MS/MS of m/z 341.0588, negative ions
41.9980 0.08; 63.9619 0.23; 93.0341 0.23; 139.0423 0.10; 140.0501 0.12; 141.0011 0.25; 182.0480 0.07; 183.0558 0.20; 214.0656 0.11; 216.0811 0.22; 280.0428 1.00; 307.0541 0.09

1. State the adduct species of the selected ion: [M-H]-
2. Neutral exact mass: 342.0674
3. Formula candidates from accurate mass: C10H16F5O5P (+1.5 ppm), C17H14N2O4S (-4.0 ppm), C12H17ClF6S (+5.0 ppm); 58 CHNOPSFCl formulas within 5 ppm
4. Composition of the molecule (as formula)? C17H14N2O4S
5. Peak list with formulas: 307.0541 C17H11N2O2S-; 280.0428 C16H10NO2S-; 183.0558 C11H7N2O-; 141.0011 C6H5O2S-; 140.0501 C10H6N-; 63.9619 O2S-; 41.9980 CNO-
6. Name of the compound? oxamflatin
7. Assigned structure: O=C(C=CC#Cc1cccc(NS(=O)(=O)c2ccccc2)c1)NO
8. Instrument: Orbitrap ID-X
9. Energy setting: NCE 60
